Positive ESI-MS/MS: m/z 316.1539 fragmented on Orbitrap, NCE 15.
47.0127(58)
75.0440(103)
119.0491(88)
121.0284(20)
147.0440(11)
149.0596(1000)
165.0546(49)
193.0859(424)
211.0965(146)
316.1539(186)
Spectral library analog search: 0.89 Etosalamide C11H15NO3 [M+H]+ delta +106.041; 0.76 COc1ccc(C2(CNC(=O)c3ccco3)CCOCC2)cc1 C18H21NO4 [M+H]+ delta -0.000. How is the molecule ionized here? [M+H]+. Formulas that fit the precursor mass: C16H23F2NOS (-0.7 ppm), C18H21NO4 (-1.4 ppm), C11H18FN7O3 (+3.5 ppm), C12H27Cl2N3O2 (-4.5 ppm); 17 CHNOPSFCl formulas within 5 ppm. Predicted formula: C18H21NO4. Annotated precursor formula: C18H22NO4+. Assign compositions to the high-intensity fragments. 193.0859 C11H13O3+, 165.0546 C9H9O3+, 149.0596 C9H9O2+, 119.0491 C8H7O+, 75.0440 C3H7O2+. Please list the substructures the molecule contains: amide; methoxy; benzene ring. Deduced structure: CCOCCOc1ccccc1C(=O)Nc1ccccc1OC.
